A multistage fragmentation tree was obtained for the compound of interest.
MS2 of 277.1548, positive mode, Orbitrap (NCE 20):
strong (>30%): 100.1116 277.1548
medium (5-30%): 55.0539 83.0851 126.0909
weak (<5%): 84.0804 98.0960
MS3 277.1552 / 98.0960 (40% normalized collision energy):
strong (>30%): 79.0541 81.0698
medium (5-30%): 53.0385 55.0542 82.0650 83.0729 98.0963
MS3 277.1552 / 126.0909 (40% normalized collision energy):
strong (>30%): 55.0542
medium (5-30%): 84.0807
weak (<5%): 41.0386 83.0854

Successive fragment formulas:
C15H21N2O3+, minus C9H9NO3 gives C6H12N+
C15H21N2O3+, minus C8H9NO2 gives C7H12NO+
Question: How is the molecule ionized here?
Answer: [M+H]+
Question: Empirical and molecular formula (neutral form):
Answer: C15H20N2O3
Question: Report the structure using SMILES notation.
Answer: CC1(C)CCCN1C(=O)NCc1cccc(C(=O)O)c1
